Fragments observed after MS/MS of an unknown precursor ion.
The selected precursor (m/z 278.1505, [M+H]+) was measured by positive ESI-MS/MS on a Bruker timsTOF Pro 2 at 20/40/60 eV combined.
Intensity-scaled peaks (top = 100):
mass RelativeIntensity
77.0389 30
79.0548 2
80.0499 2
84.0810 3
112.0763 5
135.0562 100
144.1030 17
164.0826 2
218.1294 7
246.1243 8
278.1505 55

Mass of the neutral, [M+H]+ basis: 278.1505 - 1.0073 = 277.1432 Da
With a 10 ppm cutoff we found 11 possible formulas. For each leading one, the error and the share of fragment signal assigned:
C11H20FN3O4 -2.0 ppm, 25%
C14H19N3O3 +2.1 ppm, 100%
C8H20N7O2P +5.8 ppm, 42%
C12H16FN7 -6.8 ppm, 26%
C14H19F4N -7.7 ppm, 26%
Formula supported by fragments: C14H19N3O3, +2.1 ppm, RDBE 7.
Formulas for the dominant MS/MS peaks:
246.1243 C13H16N3O2+, loss of methanol (CH4O)
218.1294 C12H16N3O+, loss of C2H4O2
144.1030 C7H14NO2+, loss of C7H6N2O
135.0562 C7H7N2O+, loss of C7H13NO2
112.0763 C6H10NO+, loss of C8H10N2O2
77.0389 C6H5+, loss of C8H15N3O3
Final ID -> C1(C(=O)OC)CCN(C(=O)c2cc(C3CC3)[nH]n2)CC1 | C14H19N3O3
